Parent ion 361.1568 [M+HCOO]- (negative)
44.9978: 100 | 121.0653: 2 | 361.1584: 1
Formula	C18H21FN2O2
Smiles	Cc1cc(C)cc(OCCNC(=O)NCc2ccc(F)cc2)c1
Instrument	Orbitrap ID-X
Collision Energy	merged NCE 15/20/60
